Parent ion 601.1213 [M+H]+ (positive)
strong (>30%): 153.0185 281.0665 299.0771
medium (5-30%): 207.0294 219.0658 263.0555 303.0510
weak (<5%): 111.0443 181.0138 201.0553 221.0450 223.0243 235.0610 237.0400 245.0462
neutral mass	600.1115
formula	C28H24O15
fragments	299.0771 C13H15O8+, 281.0665 C13H13O7+, 219.0658 C12H11O4+, 207.0294 C10H7O5+, 153.0185 C7H5O4+
class	Flavonoids / Flavonoid glycosides
np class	Shikimates and Phenylpropanoids; Flavonoids
smiles	CC1OC(Oc2c(-c3ccc(O)c(O)c3)oc3cc(O)cc(O)c3c2=O)C(OC(=O)c2cc(O)c(O)c(O)c2)C(O)C1O
name	2''-O-Galloylquercitrin
instrument	Orbitrap ID-X
collision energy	20% (normalized)
